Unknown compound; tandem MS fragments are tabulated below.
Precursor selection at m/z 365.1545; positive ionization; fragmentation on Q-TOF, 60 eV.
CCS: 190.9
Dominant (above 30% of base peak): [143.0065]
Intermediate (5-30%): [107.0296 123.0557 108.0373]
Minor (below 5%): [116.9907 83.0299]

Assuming [M+H]+, subtracting the adduct gives 365.1545 - 1.0073 = 364.1472 Da for the neutral.
formula_candidates=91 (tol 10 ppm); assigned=C18H22ClFN4O; error=+1.7 ppm; rdbe=9
Diagnostic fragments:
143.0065 C7H5ClF+, loss of C11H18N4O
123.0557 C6H7N2O+, loss of C12H16ClFN2
108.0373 C7H5F+, loss of C11H18ClN4O
107.0296 C7H4F+, loss of C11H19ClN4O
Cleavage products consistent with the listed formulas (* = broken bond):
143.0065 *Cc1ccc(F)cc1Cl
123.0557 *C(=O)c1cc(C)nn1C
108.0373 *Cc1ccc(F)cc1*
107.0296 *Cc1ccc(F)cc1*
Answer: N-{1-[(2-chloro-4-fluorophenyl)methyl]piperidin-3-yl}-1,3-dimethyl-1H-pyrazole-5-carboxamide; C18H22ClFN4O; c1cc(F)cc(Cl)c1CN1CCCC(NC(=O)c2cc(C)nn2C)C1
